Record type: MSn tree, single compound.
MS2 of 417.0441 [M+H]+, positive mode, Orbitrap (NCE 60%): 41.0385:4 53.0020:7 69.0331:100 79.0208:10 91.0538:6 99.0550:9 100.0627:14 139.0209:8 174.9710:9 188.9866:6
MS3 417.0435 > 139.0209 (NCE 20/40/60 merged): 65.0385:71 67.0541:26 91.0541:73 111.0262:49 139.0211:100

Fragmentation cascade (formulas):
C17H19Cl2N2O4S+ -(C10H12Cl2N2O3)-> C7H7OS+
Formula: C17H18Cl2N2O4S
Smiles: Cc1ccc(S(=O)(=O)NNC(=O)CCCOc2ccc(Cl)cc2Cl)cc1
